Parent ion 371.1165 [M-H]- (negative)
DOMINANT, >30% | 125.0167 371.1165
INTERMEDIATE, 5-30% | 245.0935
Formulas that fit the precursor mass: C18H23ClF2N2S (-0.2 ppm), C20H21ClN2O3 (-0.8 ppm), C14H13FN10O2 (+8.3 ppm), C11H17ClF4N8 (+9.9 ppm); 112 CHNOPSFCl formulas within 10 ppm
State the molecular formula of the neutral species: C20H21ClN2O3
Identify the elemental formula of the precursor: C20H20ClN2O3-
Main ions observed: 245.0935 C13H13N2O3-; 125.0167 C7H6Cl-
What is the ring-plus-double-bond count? 11
What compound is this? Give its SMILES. O=C(Cc1ccccc1Cl)Nc1ccc(CC(=O)N2CCOCC2)cc1
Compound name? 2-(2-chlorophenyl)-N-{4-[2-(morpholin-4-yl)-2-oxoethyl]phenyl}acetamide
Instrument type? Bruker timsTOF Pro 2
CE: 20 eV
Collision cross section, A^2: 196.5
